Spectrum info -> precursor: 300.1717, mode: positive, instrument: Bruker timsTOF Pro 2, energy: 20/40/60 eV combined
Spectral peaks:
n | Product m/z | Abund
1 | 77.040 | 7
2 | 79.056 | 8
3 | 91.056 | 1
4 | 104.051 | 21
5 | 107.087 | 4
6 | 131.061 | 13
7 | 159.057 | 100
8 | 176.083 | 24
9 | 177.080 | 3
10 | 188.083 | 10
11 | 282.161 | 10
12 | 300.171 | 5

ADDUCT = [M+H]+
FORMULA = C17H21N3O2
SMILES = C1CCC2(C1)C(O)CCN2C(=O)c1cc(C)cc2c[nH]nc12
NAME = 1-(5-methyl-2H-indazole-7-carbonyl)-1-azaspiro[4.4]nonan-4-ol
